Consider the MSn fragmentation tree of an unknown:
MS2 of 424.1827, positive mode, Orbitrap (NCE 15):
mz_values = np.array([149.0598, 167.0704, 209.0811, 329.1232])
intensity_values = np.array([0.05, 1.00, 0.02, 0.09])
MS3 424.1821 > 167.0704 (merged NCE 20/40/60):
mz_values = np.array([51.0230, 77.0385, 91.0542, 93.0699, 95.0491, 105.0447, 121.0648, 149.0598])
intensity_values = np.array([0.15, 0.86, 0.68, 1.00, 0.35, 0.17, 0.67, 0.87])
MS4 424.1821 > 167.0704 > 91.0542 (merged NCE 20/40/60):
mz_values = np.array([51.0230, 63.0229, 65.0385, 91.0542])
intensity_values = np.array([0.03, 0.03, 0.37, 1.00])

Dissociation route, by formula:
C17H30NO11+ -(C8H19NO8)-> C9H11O3+ -(C2H4O3)-> C7H7+
- Ion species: [M+NH4]+
- Empirical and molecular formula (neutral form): C17H26O11
- What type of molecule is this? Terpene glycosides
- Biosynthetic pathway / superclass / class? Terpenoids; Monoterpenoids; Iridoids monoterpenoids
- Identify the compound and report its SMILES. CC(=O)OC1(C)CC(O)C2(O)C=COC(OC3OC(CO)C(O)C(O)C3O)C12
- Name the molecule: 8-O-Acetylharpagide
- Which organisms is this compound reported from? Ajuga decumbens, Ajuga reptans, Scrophularia scorodonia, Ajuga taiwanensis, among others
